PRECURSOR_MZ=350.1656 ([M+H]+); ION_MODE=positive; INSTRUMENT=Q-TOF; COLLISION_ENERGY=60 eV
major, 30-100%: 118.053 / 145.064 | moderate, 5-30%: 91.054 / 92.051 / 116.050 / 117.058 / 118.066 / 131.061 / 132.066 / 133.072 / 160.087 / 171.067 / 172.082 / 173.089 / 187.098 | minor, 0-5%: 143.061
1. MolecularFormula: C16H23N5O2S
2. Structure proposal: CC(NS(=O)(=O)N1CCCCCC1)c1ccc(-n2cncn2)cc1
